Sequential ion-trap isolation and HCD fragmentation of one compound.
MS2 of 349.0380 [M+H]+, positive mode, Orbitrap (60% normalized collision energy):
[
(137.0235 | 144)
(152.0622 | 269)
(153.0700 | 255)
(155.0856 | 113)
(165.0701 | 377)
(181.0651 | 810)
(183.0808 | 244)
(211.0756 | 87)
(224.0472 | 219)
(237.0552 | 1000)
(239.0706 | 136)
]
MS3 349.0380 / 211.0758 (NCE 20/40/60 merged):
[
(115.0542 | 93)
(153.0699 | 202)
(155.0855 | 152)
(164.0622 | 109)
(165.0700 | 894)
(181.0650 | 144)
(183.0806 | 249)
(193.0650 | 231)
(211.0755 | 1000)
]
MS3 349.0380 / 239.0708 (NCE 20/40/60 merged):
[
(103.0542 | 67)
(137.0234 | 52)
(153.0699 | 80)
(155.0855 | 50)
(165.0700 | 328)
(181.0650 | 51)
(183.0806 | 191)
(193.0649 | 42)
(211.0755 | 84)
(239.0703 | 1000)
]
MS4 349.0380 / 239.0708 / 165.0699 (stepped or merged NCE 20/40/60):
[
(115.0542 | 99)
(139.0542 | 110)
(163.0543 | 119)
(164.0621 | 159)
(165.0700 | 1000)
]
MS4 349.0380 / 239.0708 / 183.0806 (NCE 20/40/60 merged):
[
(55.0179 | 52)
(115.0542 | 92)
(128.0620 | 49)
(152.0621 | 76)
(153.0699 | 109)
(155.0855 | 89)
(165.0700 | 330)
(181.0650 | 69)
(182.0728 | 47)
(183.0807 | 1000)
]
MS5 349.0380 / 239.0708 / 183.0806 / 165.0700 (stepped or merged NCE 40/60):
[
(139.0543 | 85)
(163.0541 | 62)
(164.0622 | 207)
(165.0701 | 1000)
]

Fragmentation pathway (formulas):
C16H13O7S+, minus C2H2O5S gives C14H11O2+
C16H13O7S+, minus CH2O4S gives C15H11O3+, minus C2O2 gives C13H11O+, minus H2O gives C13H9+
Give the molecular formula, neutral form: C16H12O7S. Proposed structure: c12cc(O)ccc1c(=O)c(-c1ccc(OC)c(S(=O)(=O)O)c1)co2.
